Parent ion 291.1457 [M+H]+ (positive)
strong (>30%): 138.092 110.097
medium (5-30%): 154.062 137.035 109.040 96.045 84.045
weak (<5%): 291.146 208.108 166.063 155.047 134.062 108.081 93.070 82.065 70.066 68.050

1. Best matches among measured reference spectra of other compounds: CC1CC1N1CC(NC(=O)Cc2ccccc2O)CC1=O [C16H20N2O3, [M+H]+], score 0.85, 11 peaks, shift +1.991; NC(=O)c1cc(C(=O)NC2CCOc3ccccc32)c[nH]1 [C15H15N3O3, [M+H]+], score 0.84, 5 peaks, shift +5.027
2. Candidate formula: C14H18N4O3
3. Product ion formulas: 154.062 C6H8N3O2+, 138.092 C8H12NO+, 110.097 C7H12N+
4. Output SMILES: COc1cnc(C(=O)NC2CC(=O)N(C3CC3C)C2)nc1
5. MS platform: Bruker timsTOF Pro 2
6. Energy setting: 20/40/60 eV combined
7. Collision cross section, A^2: 168.5
